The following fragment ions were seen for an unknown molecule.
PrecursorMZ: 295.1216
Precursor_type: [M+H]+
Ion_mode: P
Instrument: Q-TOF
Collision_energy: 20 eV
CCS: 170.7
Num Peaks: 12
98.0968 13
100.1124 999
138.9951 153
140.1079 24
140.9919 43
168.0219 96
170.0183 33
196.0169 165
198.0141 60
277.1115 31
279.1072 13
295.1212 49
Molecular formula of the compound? C15H19ClN2O2
Propose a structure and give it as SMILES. O=C(NCC(=O)N1CCCCCC1)c1ccc(Cl)cc1
Compound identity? N-[2-(azepan-1-yl)-2-oxoethyl]-4-chlorobenzamide
